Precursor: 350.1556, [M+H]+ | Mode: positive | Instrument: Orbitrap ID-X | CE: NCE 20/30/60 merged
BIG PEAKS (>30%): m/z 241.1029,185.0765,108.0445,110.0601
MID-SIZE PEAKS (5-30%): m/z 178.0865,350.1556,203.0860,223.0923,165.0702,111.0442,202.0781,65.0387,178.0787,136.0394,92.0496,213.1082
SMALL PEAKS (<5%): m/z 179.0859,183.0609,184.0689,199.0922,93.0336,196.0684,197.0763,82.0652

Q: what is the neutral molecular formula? C22H20FNO2. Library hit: CMPD1. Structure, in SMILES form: c1cccc(-c2ccc(CCCC(=O)Nc3ccc(O)cc3)cc2)c1F.
